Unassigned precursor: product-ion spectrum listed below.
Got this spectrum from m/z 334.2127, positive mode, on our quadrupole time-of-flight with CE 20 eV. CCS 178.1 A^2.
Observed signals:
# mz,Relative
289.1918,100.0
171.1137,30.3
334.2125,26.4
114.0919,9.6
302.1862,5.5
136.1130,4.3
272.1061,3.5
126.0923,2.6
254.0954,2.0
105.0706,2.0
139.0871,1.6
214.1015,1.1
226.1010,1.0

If [M+H]+ is correct, the neutral compound is 334.2127 - 1.0073 = 333.2054 Da.
Taking C18H27N3O3 from the 16 candidates at 10 ppm (+0.5 ppm error, RDBE 7).
Fragment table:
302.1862 C17H24N3O2+, loss of methanol (CH4O)
289.1918 C17H25N2O2+, loss of formamide (or NH3 + CO) (CH3NO)
171.1137 C8H15N2O2+, loss of C10H13NO
136.1130 C9H14N+, loss of C9H14N2O3
114.0919 C6H12NO+, loss of C12H16N2O2
The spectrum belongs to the C18H27N3O3 compound COCC1(C(N)=O)CCCN1CC(=O)N(C)Cc1ccccc1C.
